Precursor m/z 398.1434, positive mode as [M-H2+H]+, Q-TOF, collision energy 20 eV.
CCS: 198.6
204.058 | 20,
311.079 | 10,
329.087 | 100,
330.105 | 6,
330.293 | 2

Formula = C20H22FN5OS
Precursor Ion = C20H21FN5OS+
Smiles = Cc1nc(C(=O)NCC(c2cccs2)N2CCCC2)nn1-c1ccc(F)cc1
